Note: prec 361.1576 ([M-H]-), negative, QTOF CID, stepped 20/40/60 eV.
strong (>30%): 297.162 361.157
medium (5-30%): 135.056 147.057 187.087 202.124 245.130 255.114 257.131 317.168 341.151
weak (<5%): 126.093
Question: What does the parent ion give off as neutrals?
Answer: FH (hydrogen fluoride) to 341.151; CO2 (carbon dioxide) to 317.168
Question: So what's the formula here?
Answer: C19H23FN2O4
Question: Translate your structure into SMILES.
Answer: O=C(Nc1cccc(C(=O)N2CCC(F)(C(=O)O)C2)c1)C1CCCCC1
